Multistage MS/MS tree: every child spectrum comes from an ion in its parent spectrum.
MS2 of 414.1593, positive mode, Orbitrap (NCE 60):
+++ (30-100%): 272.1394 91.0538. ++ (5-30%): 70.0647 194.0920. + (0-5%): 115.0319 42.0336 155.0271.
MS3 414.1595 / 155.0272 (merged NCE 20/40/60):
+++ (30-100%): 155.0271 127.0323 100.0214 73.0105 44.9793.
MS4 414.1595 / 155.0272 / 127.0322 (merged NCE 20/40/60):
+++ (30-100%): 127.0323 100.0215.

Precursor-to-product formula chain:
C20H24N5O3S+, minus C14H17N3O2 gives C6H7N2OS+, minus CO gives C5H7N2S+
Fragmented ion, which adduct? [M+H]+. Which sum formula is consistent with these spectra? C20H23N5O3S. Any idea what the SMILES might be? Cc1csc(NC(=O)CN2CCC3(CC2)NC(=O)N(Cc2ccccc2)C3=O)n1.
